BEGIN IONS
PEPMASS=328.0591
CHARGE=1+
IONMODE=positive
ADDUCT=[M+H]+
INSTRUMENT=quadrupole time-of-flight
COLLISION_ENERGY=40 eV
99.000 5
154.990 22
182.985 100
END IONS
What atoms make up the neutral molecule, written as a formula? C14H14ClNO6
What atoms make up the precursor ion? C14H15ClNO6+
Top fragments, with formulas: 182.985 C8H4ClO3+; 154.990 C7H4ClO2+; 99.000 C5H4Cl+
What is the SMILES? O=C(O)CC1CN(C(=O)c2cc(Cl)c3c(c2)OCO3)CCO1
